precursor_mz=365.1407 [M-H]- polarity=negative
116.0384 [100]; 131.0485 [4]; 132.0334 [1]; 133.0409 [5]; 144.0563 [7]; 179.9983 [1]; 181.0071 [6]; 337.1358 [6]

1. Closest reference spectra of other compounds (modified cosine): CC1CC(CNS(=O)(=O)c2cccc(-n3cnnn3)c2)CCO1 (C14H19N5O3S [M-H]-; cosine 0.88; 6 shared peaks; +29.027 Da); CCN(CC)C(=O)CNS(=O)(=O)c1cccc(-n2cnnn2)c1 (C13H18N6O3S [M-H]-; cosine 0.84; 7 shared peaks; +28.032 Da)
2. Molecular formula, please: C15H22N6O3S
3. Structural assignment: CC1CN(CCNS(=O)(=O)c2cccc(-n3cnnn3)c2)CC(C)O1
4. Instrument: Bruker timsTOF Pro 2
5. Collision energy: 40 eV
6. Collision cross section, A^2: 188.5
